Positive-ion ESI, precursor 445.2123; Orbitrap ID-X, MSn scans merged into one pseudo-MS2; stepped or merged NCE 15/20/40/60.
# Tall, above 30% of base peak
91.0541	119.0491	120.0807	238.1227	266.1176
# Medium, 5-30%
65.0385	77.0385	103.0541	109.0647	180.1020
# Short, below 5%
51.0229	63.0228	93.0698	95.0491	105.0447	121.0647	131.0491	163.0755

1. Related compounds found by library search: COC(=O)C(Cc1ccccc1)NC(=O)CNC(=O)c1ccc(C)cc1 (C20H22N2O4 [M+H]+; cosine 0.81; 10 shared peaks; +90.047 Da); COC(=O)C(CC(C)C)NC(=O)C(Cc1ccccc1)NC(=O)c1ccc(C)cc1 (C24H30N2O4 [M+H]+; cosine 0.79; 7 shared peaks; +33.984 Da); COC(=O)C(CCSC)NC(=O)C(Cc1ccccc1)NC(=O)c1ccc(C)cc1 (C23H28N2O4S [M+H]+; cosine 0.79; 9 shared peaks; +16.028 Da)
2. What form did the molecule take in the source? [M+H]+
3. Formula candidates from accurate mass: C27H28N2O4 (+0.3 ppm), C24H29FN2O5 (-2.3 ppm), C12H26F6N8O3 (+4.1 ppm), C20H39ClFO3PS (+4.5 ppm); 80 CHNOPSFCl formulas within 5 ppm
4. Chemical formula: C27H28N2O4
5. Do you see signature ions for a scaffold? 120.0807 = phenylalanine immonium; 91.0541 = benzyl/tropylium; 77.0385 = phenyl
6. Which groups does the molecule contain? ester, amide, methoxy, benzene ring
7. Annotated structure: COC(=O)C(Cc1ccccc1)NC(=O)C(Cc1ccccc1)NC(=O)c1ccc(C)cc1
